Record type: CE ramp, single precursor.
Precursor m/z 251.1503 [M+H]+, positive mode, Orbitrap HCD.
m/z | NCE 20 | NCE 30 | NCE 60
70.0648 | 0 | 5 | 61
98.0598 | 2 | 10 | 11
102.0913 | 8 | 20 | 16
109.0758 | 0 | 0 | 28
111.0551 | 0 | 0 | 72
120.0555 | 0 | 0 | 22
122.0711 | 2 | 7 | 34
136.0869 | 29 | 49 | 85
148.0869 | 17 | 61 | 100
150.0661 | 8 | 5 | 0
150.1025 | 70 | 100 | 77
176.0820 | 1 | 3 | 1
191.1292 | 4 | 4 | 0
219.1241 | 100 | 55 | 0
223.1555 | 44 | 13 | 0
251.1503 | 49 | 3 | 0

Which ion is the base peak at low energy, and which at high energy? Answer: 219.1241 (C11H15N4O+) and 148.0869 (C8H10N3+), respectively.
Write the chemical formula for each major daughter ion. 223.1555 C11H19N4O+; 219.1241 C11H15N4O+; 150.1025 C8H12N3+; 148.0869 C8H10N3+; 136.0869 C7H10N3+; 122.0711 C6H8N3+; 120.0555 C6H6N3+; 111.0551 C5H7N2O+
Molecular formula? C12H18N4O2
So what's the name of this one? 1-(2-methoxyethyl)-4-(4-methylpyrimidin-2-yl)piperazin-2-one
Can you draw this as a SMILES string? COCCN1CCN(c2nccc(C)n2)CC1=O
